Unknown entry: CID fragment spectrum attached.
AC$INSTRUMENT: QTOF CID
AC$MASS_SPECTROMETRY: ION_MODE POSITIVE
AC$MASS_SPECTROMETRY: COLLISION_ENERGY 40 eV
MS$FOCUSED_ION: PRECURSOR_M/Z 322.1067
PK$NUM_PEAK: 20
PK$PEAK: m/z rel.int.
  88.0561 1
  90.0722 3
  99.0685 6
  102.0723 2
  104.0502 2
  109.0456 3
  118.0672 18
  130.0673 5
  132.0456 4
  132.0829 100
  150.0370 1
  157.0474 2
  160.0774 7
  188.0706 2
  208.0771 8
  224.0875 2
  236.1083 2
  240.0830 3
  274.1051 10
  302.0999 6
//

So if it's [M+H]+, the molecule itself is 322.1067 - 1.0073 = 321.0994 Da.
Of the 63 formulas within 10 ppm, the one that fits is C14H15F4NO3 (+1.9 ppm, RDBE 6).
Here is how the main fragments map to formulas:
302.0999 C14H15F3NO3+, loss of hydrogen fluoride (FH)
274.1051 C13H15F3NO2+, loss of CHFO
208.0771 C11H11FNO2+, loss of C3H5F3O
160.0774 C7H11FNO2+, loss of C7H5F3O
132.0829 C6H11FNO+, loss of C8H5F3O2
118.0672 C5H9FNO+, loss of C9H7F3O2
99.0685 C5H9NO+, loss of C9H7F4O2
The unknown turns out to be 1-[2-(fluoromethyl)morpholin-4-yl]-2-[2-(trifluoromethyl)phenoxy]ethan-1-one; its formula is C14H15F4NO3 and its SMILES is O=C(COc1ccccc1C(F)(F)F)N1CCOC(CF)C1.
